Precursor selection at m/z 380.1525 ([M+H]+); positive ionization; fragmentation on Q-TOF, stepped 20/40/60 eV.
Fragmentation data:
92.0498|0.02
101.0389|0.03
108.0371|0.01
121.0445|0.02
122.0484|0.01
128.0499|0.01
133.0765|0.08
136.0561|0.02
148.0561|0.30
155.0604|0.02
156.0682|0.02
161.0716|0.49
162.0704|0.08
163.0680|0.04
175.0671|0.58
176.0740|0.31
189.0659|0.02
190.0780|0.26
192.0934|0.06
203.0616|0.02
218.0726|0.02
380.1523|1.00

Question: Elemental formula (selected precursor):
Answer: C20H19FN5O2+
Question: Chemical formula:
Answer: C20H18FN5O2
Question: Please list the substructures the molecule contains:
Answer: amide, benzene ring, imidazole, aryl fluoride
Question: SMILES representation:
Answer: Cn1c(=O)n(CC(=O)NCc2ccc(-n3ccnc3)c(F)c2)c2ccccc21
